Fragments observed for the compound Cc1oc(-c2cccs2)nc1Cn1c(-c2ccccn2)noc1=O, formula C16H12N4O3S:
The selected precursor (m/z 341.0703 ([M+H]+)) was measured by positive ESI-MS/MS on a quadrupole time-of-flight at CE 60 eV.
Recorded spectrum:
110.006 ... 100.0
112.002 ... 5.1
178.033 ... 5.6 <C9H8NOS+>
Ion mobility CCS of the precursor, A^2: 173.2
